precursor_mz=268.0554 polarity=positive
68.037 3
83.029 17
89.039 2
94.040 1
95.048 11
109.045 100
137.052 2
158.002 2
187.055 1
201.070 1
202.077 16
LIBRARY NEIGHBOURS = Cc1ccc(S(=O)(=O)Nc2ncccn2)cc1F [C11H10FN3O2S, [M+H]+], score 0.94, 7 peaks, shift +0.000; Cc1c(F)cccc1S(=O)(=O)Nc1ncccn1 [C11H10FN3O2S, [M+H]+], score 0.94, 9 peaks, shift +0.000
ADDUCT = [M+H]+
CANDIDATE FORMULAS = C11H10FN3O2S (+1.3 ppm), C10H12ClF2NO3 (+2.8 ppm), C8H14ClF4NS (+3.6 ppm), C8H8F3N3O4 (+5.4 ppm), C5H13Cl2F2N5O (+6.0 ppm); 33 CHNOPSFCl formulas within 10 ppm
FORMULA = C11H10FN3O2S
FRAGMENTS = 109.045 C7H6F+
DIAGNOSTIC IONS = 109.045 = fluorobenzyl
SMILES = Cc1cc(F)cc(S(=O)(=O)Nc2ncccn2)c1
INSTRUMENT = Bruker timsTOF Pro 2
COLLISION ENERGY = 40 eV
CCS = 156.2
